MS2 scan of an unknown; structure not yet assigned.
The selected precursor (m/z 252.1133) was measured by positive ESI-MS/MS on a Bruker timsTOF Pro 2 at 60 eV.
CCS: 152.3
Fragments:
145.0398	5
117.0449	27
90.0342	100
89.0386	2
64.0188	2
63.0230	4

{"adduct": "[M+H]+", "formula": "C15H13N3O", "groups": "amide, benzene ring, pyrazole", "smiles": "CN(C(=O)c1cccc2cn[nH]c12)c1ccccc1"}
